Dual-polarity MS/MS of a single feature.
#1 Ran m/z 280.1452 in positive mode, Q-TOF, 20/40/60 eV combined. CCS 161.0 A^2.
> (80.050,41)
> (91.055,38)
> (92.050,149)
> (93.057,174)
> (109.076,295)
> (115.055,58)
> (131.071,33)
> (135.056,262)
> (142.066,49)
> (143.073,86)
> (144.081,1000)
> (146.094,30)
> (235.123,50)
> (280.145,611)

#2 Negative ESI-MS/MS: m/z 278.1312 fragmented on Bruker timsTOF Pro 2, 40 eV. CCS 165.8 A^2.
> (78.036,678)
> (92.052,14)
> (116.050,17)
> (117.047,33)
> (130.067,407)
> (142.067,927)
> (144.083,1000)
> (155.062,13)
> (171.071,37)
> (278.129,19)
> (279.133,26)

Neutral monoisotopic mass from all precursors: 279.1379 from 280.1452 as [M+H]+; 279.1385 from 278.1312 as [M-H]-.
Formula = C17H17N3O
Fragments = from the [M+H]+ precursor, 144.081 C10H10N+, 135.056 C7H7N2O+, 109.076 C6H9N2+, 93.057 C6H7N+, 92.050 C6H6N+
Smiles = Cc1cccc2c(CC(=O)NCc3cccnc3)c[nH]c12
